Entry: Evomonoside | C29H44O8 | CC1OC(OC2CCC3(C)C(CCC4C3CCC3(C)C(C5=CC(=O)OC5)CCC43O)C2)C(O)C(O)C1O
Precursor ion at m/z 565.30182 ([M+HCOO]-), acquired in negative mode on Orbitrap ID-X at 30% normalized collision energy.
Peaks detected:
44.99786:100 59.01350:12 71.01336:8 89.02418:21 101.02412:17 149.04540:20 161.04500:10 357.09546:19 373.23636:10 387.23663:8 519.29407:33
